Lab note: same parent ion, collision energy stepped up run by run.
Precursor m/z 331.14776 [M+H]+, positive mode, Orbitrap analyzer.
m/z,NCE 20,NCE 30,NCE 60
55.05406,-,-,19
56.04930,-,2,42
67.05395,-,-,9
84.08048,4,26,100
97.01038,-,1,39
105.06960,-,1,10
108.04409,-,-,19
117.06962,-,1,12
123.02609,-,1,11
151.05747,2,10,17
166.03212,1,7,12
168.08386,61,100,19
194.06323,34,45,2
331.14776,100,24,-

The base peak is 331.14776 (C18H23N2O2S+) when the collision energy is low and 84.08048 (C5H10N+) when it is high.
Can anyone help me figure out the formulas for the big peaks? 194.06323 C10H12NOS+; 168.08386 C9H14NS+; 166.03212 C8H8NOS+; 151.05747 C9H11S+; 123.02609 C7H7S+; 108.04409 C6H6NO+; 97.01038 C5H5S+; 84.08048 C5H10N+
What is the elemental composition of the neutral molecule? C18H22N2O2S
Name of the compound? N-(4-ethoxyphenyl)-4-(thiophen-2-yl)piperidine-1-carboxamide
Predicted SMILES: CCOc1ccc(NC(=O)N2CCC(c3cccs3)CC2)cc1
